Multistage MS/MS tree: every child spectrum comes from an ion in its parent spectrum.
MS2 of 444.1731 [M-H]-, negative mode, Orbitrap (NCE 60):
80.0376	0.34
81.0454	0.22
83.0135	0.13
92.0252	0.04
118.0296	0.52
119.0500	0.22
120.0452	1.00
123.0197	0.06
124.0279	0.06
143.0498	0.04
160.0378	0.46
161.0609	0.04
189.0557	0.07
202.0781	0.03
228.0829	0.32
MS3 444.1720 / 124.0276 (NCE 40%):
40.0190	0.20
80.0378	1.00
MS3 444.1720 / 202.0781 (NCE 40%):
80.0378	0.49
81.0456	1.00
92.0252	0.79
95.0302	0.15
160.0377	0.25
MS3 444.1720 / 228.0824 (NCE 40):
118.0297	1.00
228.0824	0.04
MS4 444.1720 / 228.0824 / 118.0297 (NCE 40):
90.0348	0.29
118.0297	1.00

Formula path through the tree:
C26H23FN3O3-, minus C21H19FNO gives C5H4N2O2-
C26H23FN3O3-, minus C15H14O3 gives C11H9FN3-
{"formula": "C26H24FN3O3", "smiles": "c1(CN(Cc2ccc(F)cc2)Cc2ccc(OCc3ccccc3)cc2)ncc(C(=O)O)[nH]1"}
